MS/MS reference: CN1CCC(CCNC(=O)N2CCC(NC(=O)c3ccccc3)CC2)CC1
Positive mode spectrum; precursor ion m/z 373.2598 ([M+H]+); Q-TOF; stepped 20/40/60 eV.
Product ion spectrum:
105.034 = 9 = C7H5O+, 126.128 = 5 = C8H16N+, 169.134 = 100 = C9H17N2O+, 205.134 = 13 = C12H17N2O+,
373.260 = 48 = C21H33N4O2+
CCS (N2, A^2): 187.8
